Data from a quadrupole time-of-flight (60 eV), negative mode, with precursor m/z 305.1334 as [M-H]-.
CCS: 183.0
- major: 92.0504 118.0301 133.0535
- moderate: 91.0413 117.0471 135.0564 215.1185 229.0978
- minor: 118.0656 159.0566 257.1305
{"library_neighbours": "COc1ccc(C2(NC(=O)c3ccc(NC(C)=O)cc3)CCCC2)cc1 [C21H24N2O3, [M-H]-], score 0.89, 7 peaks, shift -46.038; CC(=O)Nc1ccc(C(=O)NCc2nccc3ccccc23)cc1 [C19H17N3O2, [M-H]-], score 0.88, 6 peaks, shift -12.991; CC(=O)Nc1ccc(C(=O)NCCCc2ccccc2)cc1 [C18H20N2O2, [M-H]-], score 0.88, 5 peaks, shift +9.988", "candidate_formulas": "C16H19F5 (0.0 ppm), C16H22N2O2S (+1.6 ppm), C14H27O3PS (-3.8 ppm), C10H22ClF3N4O (-9.0 ppm), C13H26N2O2S2 (-9.5 ppm); 33 CHNOPSFCl formulas within 10 ppm", "formula": "C16H22N2O2S", "smiles": "CSC1CCCCC1NC(=O)c1ccc(NC(C)=O)cc1", "name": "4-acetamido-N-[2-(methylsulfanyl)cyclohexyl]benzamide"}
